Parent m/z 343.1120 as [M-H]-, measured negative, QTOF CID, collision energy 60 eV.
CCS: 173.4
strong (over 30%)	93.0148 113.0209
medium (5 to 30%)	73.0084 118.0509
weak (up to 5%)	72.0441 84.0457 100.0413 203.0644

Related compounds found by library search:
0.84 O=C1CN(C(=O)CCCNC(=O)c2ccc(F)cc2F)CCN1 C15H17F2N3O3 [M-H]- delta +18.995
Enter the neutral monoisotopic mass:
344.1184
Possible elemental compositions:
C13H21ClN6OS (+1.9 ppm), C8H16ClF3N10 (-2.1 ppm), C15H18F2N2O5 (+2.6 ppm), C11H17FN8O2S (+3.9 ppm), C14H21F4O3P (+8.2 ppm); 81 CHNOPSFCl formulas within 10 ppm
Deduce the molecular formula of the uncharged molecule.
C15H18F2N2O5
Which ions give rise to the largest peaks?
118.0509 C4H8NO3-, 113.0209 C6H3F2-, 100.0413 C4H6NO2-, 93.0148 C6H2F-, 73.0084 C6H-
m/z 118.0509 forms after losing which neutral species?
C11H9F2NO2
Structure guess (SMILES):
CC(O)(CNC(=O)CCCNC(=O)c1ccc(F)cc1F)C(=O)O
